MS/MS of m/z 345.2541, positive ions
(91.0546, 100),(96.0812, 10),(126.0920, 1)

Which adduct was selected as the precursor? [M+H]+. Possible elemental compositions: C14H32N8S (-0.7 ppm), C21H32N2O2 (+1.3 ppm), C19H31F3N2 (+8.4 ppm), C18H36N2O2S (-8.5 ppm); 14 CHNOPSFCl formulas within 10 ppm. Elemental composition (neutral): C21H32N2O2. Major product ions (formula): 96.0812 C6H10N+; 91.0546 C7H7+. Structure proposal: CC1CC(NC(=O)C2(C)CCN(Cc3ccccc3)CC2)CC(C)O1. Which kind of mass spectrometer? Bruker timsTOF Pro 2. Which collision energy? 60 eV. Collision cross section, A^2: 196.7.
